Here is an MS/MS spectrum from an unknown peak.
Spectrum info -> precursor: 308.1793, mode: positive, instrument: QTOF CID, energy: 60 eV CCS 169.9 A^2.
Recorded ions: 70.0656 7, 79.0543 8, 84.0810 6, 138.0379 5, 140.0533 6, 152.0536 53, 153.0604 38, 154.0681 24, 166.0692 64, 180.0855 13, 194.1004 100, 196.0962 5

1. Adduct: [M+H]+
2. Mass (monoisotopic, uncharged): 307.1718
3. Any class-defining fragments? 84.0810 = tetrahydropyridinium (piperidine type)
4. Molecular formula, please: C16H25N3OS
5. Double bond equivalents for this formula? 6
6. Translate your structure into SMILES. CCC(N)C(=O)N1CCCC(c2nc3c(s2)CCCC3)C1
